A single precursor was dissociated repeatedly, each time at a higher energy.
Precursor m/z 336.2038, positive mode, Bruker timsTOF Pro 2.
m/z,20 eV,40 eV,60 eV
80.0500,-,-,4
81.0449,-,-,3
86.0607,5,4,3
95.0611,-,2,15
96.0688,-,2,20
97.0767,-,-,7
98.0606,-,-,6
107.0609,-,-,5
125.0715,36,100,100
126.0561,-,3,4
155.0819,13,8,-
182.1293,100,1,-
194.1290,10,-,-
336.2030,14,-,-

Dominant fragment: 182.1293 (C9H16N3O+) at low energy, 125.0715 (C6H9N2O+) at high energy.
1. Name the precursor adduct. [M+H]+
2. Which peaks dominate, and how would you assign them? 182.1293 C9H16N3O+, 155.0819 C7H11N2O2+, 125.0715 C6H9N2O+, 96.0688 C5H8N2+, 95.0611 C5H7N2+
3. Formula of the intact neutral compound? C16H25N5O3
4. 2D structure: N1(C)CCOC(CNCc2cc(COC)on2)C1c1ccnn1C
